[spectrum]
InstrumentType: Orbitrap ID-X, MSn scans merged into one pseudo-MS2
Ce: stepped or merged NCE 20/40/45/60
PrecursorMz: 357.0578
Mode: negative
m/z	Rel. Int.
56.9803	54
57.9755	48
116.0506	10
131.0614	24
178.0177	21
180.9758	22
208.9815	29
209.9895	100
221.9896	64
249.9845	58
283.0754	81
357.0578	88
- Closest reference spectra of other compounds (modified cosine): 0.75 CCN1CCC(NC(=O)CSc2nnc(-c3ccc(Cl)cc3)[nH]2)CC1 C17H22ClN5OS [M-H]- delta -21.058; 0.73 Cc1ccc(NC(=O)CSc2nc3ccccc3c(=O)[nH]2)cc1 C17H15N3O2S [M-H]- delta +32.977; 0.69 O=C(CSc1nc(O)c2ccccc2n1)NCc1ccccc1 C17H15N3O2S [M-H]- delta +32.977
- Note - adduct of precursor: [M-H]-
- Monoisotopic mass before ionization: 358.0655
- Which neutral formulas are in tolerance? C9H10F4N6O5 (+0.5 ppm), C16H15N4O2PS (-0.7 ppm), C17H15ClN4OS (-1.2 ppm), C13H18Cl2F2N2O3 (-3.3 ppm), C16H13F3O6 (-3.8 ppm); 71 CHNOPSFCl formulas within 5 ppm
- what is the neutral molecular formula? C17H15ClN4OS
- Which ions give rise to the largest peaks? 249.9845 C10H5ClN3OS-; 221.9896 C9H5ClN3S-; 209.9895 C8H5ClN3S-; 178.0177 C8H5ClN3-; 116.0506 C8H6N-; 57.9755 CNS-; 56.9803 C2HS-
- Any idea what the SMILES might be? c1cc(Cl)ccc1-c1nc(SCC(=O)Nc2ccccc2C)n[nH]1
